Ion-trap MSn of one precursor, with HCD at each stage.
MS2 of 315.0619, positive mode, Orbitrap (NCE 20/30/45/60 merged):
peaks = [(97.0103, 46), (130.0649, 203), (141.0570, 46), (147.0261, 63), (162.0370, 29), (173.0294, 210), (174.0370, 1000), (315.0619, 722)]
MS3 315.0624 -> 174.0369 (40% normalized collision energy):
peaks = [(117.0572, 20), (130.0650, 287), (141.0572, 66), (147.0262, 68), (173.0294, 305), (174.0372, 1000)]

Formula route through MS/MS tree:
C16H15N2OS2+ -(C6H7NOS)-> C10H8NS+
Which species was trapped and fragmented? [M+H]+. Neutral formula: C16H14N2OS2. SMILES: O=C(Cc1cccs1)NCc1cccnc1-c1ccsc1.
